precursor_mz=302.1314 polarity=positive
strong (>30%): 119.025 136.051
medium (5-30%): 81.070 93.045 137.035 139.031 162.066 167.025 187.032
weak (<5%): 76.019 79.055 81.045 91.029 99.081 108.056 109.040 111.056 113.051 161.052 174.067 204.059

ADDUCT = [M+H]+
FORMULA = C13H17F2N3O3
PRECURSOR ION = C13H18F2N3O3+
SMILES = CCC1OCCC1NC(=O)Nc1ccc(OC(F)F)nc1
INSTRUMENT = Bruker timsTOF Pro 2
COLLISION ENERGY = 40 eV
CCS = 169.0
